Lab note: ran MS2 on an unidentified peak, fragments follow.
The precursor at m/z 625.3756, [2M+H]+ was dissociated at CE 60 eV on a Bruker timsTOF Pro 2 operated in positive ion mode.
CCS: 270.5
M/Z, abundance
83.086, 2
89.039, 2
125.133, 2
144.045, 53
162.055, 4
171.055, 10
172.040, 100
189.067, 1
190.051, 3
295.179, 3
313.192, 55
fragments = 313.192 C19H25N2O2+; 295.179 C19H23N2O+; 172.040 C10H6NO2+; 171.055 C10H7N2O+; 144.045 C9H6NO+
formula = C19H24N2O2
rdbe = 9
smiles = O=C(NCCCC1CCCCC1)c1cc2ccccc2c(=O)[nH]1
